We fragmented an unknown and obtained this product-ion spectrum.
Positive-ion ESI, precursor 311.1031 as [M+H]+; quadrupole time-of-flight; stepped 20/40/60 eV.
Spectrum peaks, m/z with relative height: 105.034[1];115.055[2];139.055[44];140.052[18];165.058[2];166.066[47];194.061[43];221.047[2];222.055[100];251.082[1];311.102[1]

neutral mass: 310.0954
fragments: 222.055 C14H8NO2+, 194.061 C13H8NO+, 166.066 C12H8N+
formula: C17H14N2O4
smiles: COC(=O)CNC(=O)c1ccc2noc(-c3ccccc3)c2c1
name: methyl 2-[(3-phenyl-2,1-benzoxazol-5-yl)formamido]acetate
